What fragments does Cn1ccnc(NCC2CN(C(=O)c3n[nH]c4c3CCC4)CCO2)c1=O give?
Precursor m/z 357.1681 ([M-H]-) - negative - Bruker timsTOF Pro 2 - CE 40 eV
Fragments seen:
INTENSE (over 30%): 107.062 [C6H7N2-]
MODERATE (5 to 30%): 124.052 [C5H6N3O-]; 134.049; 151.050 [C7H7N2O2-]
Ion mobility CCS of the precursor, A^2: 182.9
